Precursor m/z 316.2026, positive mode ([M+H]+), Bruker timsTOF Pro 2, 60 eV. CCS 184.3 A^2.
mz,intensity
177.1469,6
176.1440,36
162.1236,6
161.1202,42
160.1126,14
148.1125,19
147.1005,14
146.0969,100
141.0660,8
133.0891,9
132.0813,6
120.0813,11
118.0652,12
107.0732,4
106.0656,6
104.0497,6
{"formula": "C18H25N3O2", "smiles": "c1(CN(C)c2ccc(C(C)(C)C)cc2)cc(=O)n(C)c(=O)n1C"}
